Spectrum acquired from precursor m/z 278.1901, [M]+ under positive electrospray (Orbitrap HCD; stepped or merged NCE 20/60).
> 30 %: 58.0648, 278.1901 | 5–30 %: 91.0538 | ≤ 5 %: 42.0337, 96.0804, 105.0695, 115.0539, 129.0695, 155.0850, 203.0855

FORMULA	C20H24N+
SMILES	C[N+]1(C)CCC(=C(c2ccccc2)c2ccccc2)CC1
NAME	Diphemanil
